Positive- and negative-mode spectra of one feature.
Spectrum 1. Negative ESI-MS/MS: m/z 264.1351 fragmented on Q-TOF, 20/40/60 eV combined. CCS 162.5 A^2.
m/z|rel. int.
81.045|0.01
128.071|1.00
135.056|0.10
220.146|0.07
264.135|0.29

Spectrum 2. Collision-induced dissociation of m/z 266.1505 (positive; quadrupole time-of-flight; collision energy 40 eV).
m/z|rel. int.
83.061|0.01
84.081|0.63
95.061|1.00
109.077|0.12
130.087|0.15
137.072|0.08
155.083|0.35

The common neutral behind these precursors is 265.1424 from 264.1351 as [M-H]-; 265.1432 from 266.1505 as [M+H]+.
{"formula": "C13H19N3O3", "fragments": "from the [M+H]+ precursor, 137.072 C7H9N2O+; 130.087 C6H12NO2+; 109.077 C6H9N2+; 95.061 C5H7N2+; 84.081 C5H10N+", "smiles": "Cn1nccc1CCC(=O)N1CCCCC1C(=O)O"}
